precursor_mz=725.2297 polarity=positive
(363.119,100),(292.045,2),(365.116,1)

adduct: [2M+H]+
formula: C18H19FN2O3S
instrument: Bruker timsTOF Pro 2
collision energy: 40 eV
ccs: 258.5
